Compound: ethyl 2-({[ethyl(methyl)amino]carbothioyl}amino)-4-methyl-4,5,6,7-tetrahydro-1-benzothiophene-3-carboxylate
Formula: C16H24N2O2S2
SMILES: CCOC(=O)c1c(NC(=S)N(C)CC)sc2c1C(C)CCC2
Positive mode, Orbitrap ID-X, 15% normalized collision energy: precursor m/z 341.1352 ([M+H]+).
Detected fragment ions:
peak(60.080, 3) "C3H10N+"; peak(74.006, 6) "C2H4NS+"; peak(102.037, 100) "C4H8NS+"; peak(236.020, 5) "C11H10NOS2+"; peak(282.062, 2) "C13H16NO2S2+"; peak(295.094, 27) "C14H19N2OS2+"; peak(341.135, 10) "C16H25N2O2S2+"
